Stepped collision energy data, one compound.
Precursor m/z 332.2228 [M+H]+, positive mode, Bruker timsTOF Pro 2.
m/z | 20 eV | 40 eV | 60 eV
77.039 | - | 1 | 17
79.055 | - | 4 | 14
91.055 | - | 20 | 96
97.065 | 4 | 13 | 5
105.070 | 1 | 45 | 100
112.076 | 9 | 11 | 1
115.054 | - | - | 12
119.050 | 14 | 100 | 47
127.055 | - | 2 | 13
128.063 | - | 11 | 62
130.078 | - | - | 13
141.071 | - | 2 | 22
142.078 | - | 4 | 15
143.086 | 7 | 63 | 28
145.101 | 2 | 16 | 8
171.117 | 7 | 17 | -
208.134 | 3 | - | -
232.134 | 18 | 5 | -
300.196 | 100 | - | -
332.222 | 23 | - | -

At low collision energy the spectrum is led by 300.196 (C19H26NO2+); at high energy, 105.070 (C8H9+) takes over.
Fragments	300.196 C19H26NO2+, 232.134 C14H18NO2+, 171.117 C13H15+, 145.101 C11H13+, 143.086 C11H11+, 142.078 C11H10+, 141.071 C11H9+, 130.078 C10H10+
Formula	C20H29NO3
Smiles	COC1(CC(=O)NCC2(c3ccccc3C)CCOCC2)CCC1
